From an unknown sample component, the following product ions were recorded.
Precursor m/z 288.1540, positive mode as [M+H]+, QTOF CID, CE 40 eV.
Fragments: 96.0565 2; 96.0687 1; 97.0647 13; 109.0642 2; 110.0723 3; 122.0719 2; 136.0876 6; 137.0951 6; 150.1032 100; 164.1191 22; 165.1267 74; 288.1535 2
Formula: C16H21N3S
Smiles: Cc1ccc(SCc2nnc3n2CC(C)(C)CC3)cc1
